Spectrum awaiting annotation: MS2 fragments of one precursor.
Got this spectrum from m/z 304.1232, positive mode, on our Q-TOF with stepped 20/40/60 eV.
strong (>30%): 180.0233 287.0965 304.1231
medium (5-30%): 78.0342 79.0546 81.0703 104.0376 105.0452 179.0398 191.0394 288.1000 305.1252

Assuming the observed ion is [M+H]+, M is 304.1232 - 1.0073 = 303.1159 Da.
Candidates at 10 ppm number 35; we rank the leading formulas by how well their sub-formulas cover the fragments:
C14H17N5OS +1.8 ppm, 87%
C13H19ClFN3O2 +3.1 ppm, 87%
C11H15F2N5O3 +5.4 ppm, 87%
No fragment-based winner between C14H17N5OS and C11H15F2N5O3; C14H17N5OS is assigned (+1.8 ppm, RDBE 9).
Given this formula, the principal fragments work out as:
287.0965 C14H15N4OS+, loss of ammonia (H3N)
191.0394 C8H7N4S+, loss of C6H11NO
180.0233 C7H6N3OS+, loss of C7H12N2
179.0398 C7H7N4S+, loss of C7H11NO
105.0452 C6H5N2+, loss of C8H13N3OS
81.0703 C6H9+, loss of C8H9N5OS
79.0546 C6H7+, loss of C8H11N5OS
78.0342 C5H4N+, loss of C9H14N4OS
The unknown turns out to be 6-methyl-1-[5-(pyridin-2-yl)-1,3,4-thiadiazol-2-yl]piperidine-3-carboxamide; its formula is C14H17N5OS and its SMILES is NC(=O)C1CCC(C)N(c2nnc(-c3ccccn3)s2)C1.
